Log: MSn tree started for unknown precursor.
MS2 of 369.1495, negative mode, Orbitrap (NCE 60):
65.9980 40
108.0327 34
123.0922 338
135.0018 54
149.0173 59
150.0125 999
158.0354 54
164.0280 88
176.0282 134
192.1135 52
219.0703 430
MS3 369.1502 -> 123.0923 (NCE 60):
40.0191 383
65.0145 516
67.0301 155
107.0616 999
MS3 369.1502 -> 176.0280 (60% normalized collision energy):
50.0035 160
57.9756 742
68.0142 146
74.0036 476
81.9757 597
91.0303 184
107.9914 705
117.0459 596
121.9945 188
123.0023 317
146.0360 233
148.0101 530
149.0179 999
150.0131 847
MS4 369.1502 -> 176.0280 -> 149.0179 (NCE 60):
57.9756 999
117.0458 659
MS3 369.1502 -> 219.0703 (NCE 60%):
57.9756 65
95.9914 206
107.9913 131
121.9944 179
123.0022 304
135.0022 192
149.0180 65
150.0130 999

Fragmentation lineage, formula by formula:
C18H21N6OS- -(C11H10N4OS)-> C7H11N2-
C18H21N6OS- -(C10H15N3O)-> C8H6N3S- -(CHN)-> C7H5N2S-
C18H21N6OS- -(C8H10N2O)-> C10H11N4S-
Adduct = [M-H]-
Formula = C18H22N6OS
Smiles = CC(C)(C)c1[nH]ncc1C(=O)N1CCN(c2ncnc3sccc23)CC1
